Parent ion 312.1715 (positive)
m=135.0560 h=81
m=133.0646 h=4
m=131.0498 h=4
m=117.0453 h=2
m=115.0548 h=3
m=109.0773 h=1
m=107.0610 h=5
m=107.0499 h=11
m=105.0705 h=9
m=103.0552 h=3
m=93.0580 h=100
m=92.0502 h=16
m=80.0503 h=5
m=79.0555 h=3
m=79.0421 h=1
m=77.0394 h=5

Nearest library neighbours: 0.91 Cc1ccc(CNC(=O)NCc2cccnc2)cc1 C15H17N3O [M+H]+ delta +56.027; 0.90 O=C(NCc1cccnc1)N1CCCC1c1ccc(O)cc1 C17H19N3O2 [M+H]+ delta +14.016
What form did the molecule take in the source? [M+H]+
Formulas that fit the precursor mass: C18H21N3O2 (+2.7 ppm), C8H22FN9OS (-3.2 ppm), C8H19F2N9O2 (+4.0 ppm), C11H18FN9O (+7.7 ppm); 25 CHNOPSFCl formulas within 10 ppm
Proposed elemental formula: C18H21N3O2
Loss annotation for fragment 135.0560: C11H15NO
SMILES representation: CCOc1ccc(C2CC2NC(=O)NCc2cccnc2)cc1
Instrument: Bruker timsTOF Pro 2
Collision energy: 60 eV
CCS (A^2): 186.8
